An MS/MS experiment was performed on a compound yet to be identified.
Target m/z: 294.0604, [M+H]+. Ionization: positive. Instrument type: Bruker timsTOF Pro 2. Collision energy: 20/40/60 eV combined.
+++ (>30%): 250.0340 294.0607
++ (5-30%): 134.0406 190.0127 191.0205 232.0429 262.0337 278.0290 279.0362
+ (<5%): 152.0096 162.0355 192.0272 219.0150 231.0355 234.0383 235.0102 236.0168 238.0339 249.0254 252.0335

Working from [M+H]+: M = 294.0604 - 1.0073 = 293.0531 Da.
Filtering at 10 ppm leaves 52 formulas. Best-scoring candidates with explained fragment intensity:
C8H11F4NO6 +3.0 ppm, 82%
C14H12FNO3S +3.2 ppm, 93%
C8H13FN5O2PS +6.7 ppm, 95%
C11H10F3NO5 +6.9 ppm, 85%
Tied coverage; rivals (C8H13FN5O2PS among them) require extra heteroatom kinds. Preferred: C14H12FNO3S, +3.2 ppm, RDBE 9.
Which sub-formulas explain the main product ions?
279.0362 C13H10FNO3S+, loss of a methyl radical (CH3)
278.0290 C13H9FNO3S+, loss of CH4
262.0337 C13H9FNO2S+, loss of methanol (CH4O)
250.0340 C12H9FNO2S+, loss of C2H4O
232.0429 C12H10NO2S+, loss of C2H3FO
191.0205 C10H6FNS+, loss of C4H7O3
190.0127 C10H5FNS+, loss of C4H8O3
Verdict: methyl 2-[2-(3-fluoro-4-methoxyphenyl)ethenyl]-1,3-thiazole-5-carboxylate, formula C14H12FNO3S, SMILES COC(=O)c1cnc(C=Cc2ccc(OC)c(F)c2)s1.
